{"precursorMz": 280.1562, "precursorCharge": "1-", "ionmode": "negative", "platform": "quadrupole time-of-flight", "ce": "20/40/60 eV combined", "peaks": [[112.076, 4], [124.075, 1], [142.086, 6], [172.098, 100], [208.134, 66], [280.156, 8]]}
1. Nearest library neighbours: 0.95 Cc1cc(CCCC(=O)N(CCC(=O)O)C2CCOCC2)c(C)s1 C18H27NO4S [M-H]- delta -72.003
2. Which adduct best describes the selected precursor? [M-H]-
3. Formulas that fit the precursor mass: C12H24FNO5 (-1.3 ppm), C15H23NO4 (+2.7 ppm), C8H20FN7O3 (+8.2 ppm), C15H24ClN3 (-8.5 ppm); 13 CHNOPSFCl formulas within 10 ppm
4. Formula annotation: C15H23NO4
5. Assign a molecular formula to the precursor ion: C15H22NO4-
6. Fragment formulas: 208.134 C12H18NO2-, 172.098 C8H14NO3-, 142.086 C7H12NO2-
7. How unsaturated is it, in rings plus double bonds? 5
8. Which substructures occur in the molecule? carboxylic acid; amide
9. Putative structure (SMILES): O=C(O)CCN(C(=O)CC1C=CCC1)C1CCOCC1
10. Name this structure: 3-[2-(cyclopent-2-en-1-yl)-N-(oxan-4-yl)acetamido]propanoic acid
